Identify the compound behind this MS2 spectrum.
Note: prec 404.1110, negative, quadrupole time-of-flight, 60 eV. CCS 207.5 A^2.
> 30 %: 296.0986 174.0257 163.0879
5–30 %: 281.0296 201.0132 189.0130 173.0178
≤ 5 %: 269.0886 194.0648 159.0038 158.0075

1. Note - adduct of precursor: [M-H]-
2. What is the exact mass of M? 405.1181
3. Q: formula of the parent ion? C19H22N3O3S2-
4. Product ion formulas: 296.0986 C17H16N2OS-; 201.0132 C10H5N2OS-; 173.0178 C9H5N2S-
5. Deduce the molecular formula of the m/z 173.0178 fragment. C9H5N2S-
6. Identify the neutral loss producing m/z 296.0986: C2H6NO2S
7. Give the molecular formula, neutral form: C19H23N3O3S2
8. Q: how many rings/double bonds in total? 10
9. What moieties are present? amide, sulfonamide, benzene ring, thiazole
10. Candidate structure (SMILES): CN(C)S(=O)(=O)c1ccc(-c2csc(NC(=O)C3CC4CCC3C4)n2)cc1
